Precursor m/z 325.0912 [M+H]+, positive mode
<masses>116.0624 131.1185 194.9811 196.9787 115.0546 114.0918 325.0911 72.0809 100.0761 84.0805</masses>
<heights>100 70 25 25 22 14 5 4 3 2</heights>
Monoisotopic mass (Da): 324.0837
Chemical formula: C15H21BrN2O
Groups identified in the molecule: amide, secondary amine, benzene ring, aryl bromide
Elucidated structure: CNC(=O)C(C)(C)CNC1CCc2c(Br)cccc21
Known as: 3-[(4-bromo-2,3-dihydro-1H-inden-1-yl)amino]-N,2,2-trimethylpropanamide
Instrument: Bruker timsTOF Pro 2
CE: 20/40/60 eV combined
Collision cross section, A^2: 170.6
